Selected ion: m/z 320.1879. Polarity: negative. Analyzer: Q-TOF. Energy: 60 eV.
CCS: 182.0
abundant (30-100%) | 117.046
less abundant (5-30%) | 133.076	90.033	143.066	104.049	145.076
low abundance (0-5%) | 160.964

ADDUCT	[M-H]-
CANDIDATE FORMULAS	C19H23N5 (-0.5 ppm), C11H27N7O2S (+1.5 ppm), C16H32FNS2 (-2.6 ppm), C13H25F2N5O2 (-7.6 ppm), C11H24FN7O3 (+8.4 ppm); 17 CHNOPSFCl formulas within 10 ppm
FORMULA	C19H23N5
SMILES	c1cc(CN2CCCC2c2nc3c([nH]2)CCCC3)n2ccnc2c1
